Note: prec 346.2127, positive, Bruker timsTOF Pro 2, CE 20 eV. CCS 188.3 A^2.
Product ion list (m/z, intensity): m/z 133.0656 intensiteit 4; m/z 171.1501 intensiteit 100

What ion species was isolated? [M+H]+. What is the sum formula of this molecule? C19H27N3O3. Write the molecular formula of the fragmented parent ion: C19H28N3O3+. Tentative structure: C1CN(CC2CCCO2)CCN1C(=O)NC1CCOc2ccccc21.
